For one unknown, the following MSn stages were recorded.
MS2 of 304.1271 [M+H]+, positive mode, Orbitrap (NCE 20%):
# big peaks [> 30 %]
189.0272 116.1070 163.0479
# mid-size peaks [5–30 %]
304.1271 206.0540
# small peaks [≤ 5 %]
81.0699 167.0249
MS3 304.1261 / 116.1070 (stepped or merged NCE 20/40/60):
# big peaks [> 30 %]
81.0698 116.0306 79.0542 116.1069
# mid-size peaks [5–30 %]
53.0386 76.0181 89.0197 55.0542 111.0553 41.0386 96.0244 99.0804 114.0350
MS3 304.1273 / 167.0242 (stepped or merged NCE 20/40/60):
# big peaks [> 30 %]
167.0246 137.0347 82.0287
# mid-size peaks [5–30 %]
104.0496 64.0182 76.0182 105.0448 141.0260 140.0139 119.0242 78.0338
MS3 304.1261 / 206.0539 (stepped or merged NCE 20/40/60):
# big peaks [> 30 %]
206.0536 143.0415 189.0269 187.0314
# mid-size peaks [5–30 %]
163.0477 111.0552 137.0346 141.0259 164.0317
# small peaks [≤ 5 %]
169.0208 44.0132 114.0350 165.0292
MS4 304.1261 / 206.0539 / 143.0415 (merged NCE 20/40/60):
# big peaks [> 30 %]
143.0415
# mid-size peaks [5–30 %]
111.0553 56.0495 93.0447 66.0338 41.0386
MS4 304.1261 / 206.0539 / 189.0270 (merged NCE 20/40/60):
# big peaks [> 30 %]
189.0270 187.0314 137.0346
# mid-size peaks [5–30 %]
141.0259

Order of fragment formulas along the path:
C13H17F3N3O2+, minus C7H3F3N2O gives C6H14NO+
C13H17F3N3O2+, minus C6H10O gives C7H7F3N3O+, minus CH2FNO gives C6H5F2N2+
C13H17F3N3O2+, minus C6H10O gives C7H7F3N3O+, minus H3N gives C7H4F3N2O+
- Give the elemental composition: C13H16F3N3O2
- Identify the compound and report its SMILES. O=C(Nc1ccc(C(F)(F)F)nc1)NC1(CO)CCCC1
